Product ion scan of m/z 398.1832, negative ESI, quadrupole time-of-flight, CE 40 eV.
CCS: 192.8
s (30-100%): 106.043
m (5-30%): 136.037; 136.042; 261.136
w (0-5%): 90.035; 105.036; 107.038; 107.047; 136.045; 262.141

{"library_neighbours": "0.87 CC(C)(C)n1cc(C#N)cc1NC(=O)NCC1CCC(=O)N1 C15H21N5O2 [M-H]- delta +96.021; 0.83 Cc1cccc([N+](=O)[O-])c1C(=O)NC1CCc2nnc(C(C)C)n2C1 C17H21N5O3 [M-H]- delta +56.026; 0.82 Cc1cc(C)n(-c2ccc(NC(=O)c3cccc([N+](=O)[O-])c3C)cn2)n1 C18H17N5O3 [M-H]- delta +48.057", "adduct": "[M-H]-", "neutral_mass": "399.1907", "formula": "C20H25N5O4", "smiles": "Cc1cccc(C(=O)NCC2CCn3ncc(C(=O)NC(C)C)c3C2)c1[N+](=O)[O-]"}
